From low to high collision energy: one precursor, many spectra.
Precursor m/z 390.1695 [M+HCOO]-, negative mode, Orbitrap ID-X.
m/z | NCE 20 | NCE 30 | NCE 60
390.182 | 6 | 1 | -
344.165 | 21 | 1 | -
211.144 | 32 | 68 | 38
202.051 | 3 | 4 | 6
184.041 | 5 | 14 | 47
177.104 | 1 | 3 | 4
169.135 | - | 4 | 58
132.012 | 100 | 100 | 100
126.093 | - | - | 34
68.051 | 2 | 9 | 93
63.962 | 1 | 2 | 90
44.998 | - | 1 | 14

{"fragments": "344.165 C15H26N3O4S-; 211.144 C11H19N2O2-; 169.135 C9H17N2O-; 132.012 C4H6NO2S-; 126.093 C7H12NO-; 68.051 C4H6N-; 63.962 O2S-", "formula": "C15H27N3O4S", "smiles": "CC(C)N1C(=O)CN(C(=O)CC2(C)CCS(=O)(=O)N2)CC1(C)C"}
